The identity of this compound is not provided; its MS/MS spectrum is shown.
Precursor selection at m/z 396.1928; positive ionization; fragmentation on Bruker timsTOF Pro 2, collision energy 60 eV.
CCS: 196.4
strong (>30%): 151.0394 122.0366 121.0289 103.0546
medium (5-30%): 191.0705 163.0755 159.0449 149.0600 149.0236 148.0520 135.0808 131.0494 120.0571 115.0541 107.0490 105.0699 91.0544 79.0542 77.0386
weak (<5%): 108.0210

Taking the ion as [M+H]+, the neutral mass is 396.1928 - 1.0073 = 395.1855 Da.
10 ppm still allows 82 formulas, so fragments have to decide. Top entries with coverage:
C19H26FN3O5 -0.3 ppm, 100%
C15H25N9O2S +0.8 ppm, 100%
C20H30NO5P -1.6 ppm, 100%
C22H25N3O4 +2.6 ppm, 100%
Equal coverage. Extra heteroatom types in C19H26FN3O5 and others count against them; C22H25N3O4 stands (+2.6 ppm, RDBE 12).
Breaking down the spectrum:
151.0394 C8H7O3+, loss of C14H19N3O
149.0236 C8H5O3+, loss of C14H21N3O
135.0808 C9H11O+, loss of C13H15N3O3
131.0494 C9H7O+, loss of C13H19N3O3
121.0289 C7H5O2+, loss of C15H21N3O2
103.0546 C8H7+, loss of C14H19N3O4
91.0544 C7H7+, loss of C15H19N3O4
The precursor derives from 1-[3-methoxy-4-(prop-2-en-1-yloxy)benzoyl]-N-(pyridin-2-yl)piperidine-4-carboxamide (C22H25N3O4), SMILES C1CC(C(=O)Nc2ccccn2)CCN1C(=O)c1ccc(OCC=C)c(OC)c1.
